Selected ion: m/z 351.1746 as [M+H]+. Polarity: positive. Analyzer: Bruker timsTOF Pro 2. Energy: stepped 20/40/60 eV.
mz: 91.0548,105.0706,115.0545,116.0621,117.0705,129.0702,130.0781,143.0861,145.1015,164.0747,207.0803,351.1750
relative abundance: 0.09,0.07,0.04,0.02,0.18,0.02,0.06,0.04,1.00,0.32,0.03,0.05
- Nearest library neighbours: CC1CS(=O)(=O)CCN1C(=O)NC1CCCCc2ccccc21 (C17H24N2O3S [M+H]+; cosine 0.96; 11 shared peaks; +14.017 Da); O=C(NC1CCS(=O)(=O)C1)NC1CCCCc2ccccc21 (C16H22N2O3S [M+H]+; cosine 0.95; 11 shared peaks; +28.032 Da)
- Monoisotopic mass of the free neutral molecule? 350.1664
- Which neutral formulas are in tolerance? C18H26N2O3S (+2.6 ppm), C10H22N8O6 (+3.1 ppm), C16H28FO5P (+4.2 ppm); 53 CHNOPSFCl formulas within 10 ppm
- Anyone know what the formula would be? C18H26N2O3S
- Fragment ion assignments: 164.0747 C6H14NO2S+; 145.1015 C11H13+; 117.0705 C9H9+; 105.0706 C8H9+; 91.0548 C7H7+
- Translate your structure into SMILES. CC1C(C)S(=O)(=O)CCN1C(=O)NC1CCCCc2ccccc21
